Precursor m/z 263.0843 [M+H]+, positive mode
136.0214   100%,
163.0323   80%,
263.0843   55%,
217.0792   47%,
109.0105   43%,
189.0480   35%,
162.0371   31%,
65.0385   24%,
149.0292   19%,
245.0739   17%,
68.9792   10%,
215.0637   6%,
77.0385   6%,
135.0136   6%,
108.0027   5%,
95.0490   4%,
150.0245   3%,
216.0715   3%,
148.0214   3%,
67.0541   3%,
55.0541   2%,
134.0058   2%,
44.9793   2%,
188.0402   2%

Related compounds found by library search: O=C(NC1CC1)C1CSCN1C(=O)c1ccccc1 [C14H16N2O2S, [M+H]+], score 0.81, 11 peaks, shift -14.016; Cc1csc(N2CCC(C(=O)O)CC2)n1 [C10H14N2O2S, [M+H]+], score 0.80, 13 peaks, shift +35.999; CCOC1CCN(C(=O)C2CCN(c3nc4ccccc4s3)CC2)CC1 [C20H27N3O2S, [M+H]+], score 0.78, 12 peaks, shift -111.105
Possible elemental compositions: C13H14N2O2S (-2.2 ppm), C5H16ClFN6OS (-3.3 ppm), C14H15O3P (+4.4 ppm); 17 CHNOPSFCl formulas within 5 ppm
Give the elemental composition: C13H14N2O2S
Compound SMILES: O=C(O)C1CCN(c2nc3ccccc3s2)CC1
What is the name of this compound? 1-(1,3-benzothiazol-2-yl)piperidine-4-carboxylic acid
Instrument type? Orbitrap ID-X, MSn scans merged into one pseudo-MS2
Energy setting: merged NCE 20/40/45/60
